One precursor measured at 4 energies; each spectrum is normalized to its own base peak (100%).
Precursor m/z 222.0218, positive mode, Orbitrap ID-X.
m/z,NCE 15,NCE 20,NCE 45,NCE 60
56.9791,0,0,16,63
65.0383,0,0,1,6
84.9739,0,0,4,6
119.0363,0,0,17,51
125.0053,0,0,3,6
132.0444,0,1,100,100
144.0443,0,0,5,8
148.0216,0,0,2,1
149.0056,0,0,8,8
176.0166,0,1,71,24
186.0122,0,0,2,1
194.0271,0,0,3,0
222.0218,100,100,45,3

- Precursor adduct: [M+H]+
- Formula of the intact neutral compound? C10H7NO3S
- Propose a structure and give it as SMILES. c1cc(-c2nc(C(=O)O)cs2)ccc1O
